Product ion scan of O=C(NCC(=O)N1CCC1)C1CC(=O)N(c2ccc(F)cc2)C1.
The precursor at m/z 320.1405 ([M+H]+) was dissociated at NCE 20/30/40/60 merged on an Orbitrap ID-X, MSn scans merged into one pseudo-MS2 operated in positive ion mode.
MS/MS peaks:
58.0650	100
197.0920	46
124.0555	31
178.0662	12
320.1396	11
70.0649	9
112.0391	9
235.0877	8
